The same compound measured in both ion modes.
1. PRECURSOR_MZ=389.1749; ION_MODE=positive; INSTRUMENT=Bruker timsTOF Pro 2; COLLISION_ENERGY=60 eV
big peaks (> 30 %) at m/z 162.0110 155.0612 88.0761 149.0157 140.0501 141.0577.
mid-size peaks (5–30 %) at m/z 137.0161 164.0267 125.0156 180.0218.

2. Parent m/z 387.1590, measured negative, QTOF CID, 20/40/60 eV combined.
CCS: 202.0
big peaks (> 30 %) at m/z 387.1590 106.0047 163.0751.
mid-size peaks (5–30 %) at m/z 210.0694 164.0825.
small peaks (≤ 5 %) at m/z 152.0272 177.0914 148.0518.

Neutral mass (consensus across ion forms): 388.1676 from 389.1749 as [M+H]+, 388.1663 from 387.1590 as [M-H]-
State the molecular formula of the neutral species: C20H25ClN4O2
Label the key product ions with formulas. from the [M-H]- precursor, 210.0694 C11H13ClNO-, 164.0825 C8H10N3O-, 152.0272 C8H7ClN-, 106.0047 C4N3O-
What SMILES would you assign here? N1(C(CNc2oc(C(C)(C)C)nc2C#N)c2ccccc2Cl)CCOCC1
